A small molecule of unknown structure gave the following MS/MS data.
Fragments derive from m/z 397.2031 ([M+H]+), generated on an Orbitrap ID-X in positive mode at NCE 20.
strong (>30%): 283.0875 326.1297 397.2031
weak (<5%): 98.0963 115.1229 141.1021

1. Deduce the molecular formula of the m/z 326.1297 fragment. C18H17FN3O2+
2. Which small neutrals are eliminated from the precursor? C4H9N (pyrrolidine) to 326.1297
3. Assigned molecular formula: C22H25FN4O2
4. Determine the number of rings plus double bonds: 12
5. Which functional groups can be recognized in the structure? amide; lactam; tertiary amine; benzene ring; pyrrolidine; aryl fluoride
6. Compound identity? Toceranib
7. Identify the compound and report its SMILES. Cc1[nH]c(C=C2C(=O)Nc3ccc(F)cc32)c(C)c1C(=O)NCCN1CCCC1
